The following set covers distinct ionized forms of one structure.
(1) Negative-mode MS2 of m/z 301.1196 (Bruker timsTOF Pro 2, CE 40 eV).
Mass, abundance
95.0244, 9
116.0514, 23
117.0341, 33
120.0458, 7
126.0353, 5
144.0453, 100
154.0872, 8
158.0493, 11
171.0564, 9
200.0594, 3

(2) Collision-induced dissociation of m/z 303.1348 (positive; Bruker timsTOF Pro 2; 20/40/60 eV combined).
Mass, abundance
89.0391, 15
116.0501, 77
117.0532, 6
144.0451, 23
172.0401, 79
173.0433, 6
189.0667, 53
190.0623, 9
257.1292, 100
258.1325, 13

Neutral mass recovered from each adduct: 302.1269 from 301.1196 as [M-H]-; 302.1275 from 303.1348 as [M+H]+.
Formula	C16H18N2O4
Fragments	from the [M-H]- precursor, 171.0564 C10H7N2O-; 158.0493 C9H6N2O-; 144.0453 C9H6NO-; 116.0514 C8H6N-; 95.0244 C4H3N2O-
Smiles	CC(C)(C)C(NC(=O)c1coc(-c2ccccc2)n1)C(=O)O
Name	3,3-dimethyl-2-[(2-phenyl-1,3-oxazol-4-yl)formamido]butanoic acid
